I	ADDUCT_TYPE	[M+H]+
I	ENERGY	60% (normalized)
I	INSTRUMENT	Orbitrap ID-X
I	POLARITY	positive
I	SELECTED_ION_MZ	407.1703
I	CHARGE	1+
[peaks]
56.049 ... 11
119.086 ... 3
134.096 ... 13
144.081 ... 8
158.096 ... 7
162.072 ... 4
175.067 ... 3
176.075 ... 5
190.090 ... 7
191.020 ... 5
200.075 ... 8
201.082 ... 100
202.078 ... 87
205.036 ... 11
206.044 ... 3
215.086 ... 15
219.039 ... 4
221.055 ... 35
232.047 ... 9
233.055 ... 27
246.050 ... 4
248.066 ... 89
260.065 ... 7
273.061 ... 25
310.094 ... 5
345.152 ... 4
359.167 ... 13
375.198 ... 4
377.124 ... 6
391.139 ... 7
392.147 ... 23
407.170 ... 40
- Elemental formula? C23H23FN4S
- Resolved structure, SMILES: CCc1cc(Nc2nc(-c3ccc(-n4cnc(C)c4)c(F)c3)cs2)c(C)cc1C
